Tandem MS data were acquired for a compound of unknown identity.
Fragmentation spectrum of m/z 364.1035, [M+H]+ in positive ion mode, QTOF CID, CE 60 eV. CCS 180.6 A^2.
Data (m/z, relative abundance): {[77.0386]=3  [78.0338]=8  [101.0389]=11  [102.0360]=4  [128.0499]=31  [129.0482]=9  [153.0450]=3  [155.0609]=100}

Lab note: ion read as [M+H]+, so M = 364.1035 - 1.0073 = 363.0962 Da.
Formula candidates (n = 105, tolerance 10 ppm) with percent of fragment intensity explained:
C16H15F2N5OS -0.9 ppm, 100%
C12H14N9O3P +1.4 ppm, 100%
C19H14FN5S +2.3 ppm, 100%
Coverage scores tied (C19H14FN5S, C12H14N9O3P); formula set to C19H14FN5S (+2.3 ppm, RDBE 15).
Sub-formulas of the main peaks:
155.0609 C10H7N2+, loss of C9H8FN3S
153.0450 C10H5N2+, loss of C9H10FN3S
128.0499 C9H6N+, loss of C10H9FN4S
101.0389 C8H5+, loss of C11H10FN5S
77.0386 C6H5+, loss of C13H10FN5S; phenyl
ID: Cn1c(SCc2cn3ccccc3c2C#N)nnc1-c1ccccc1F  FORMULA: C19H14FN5S
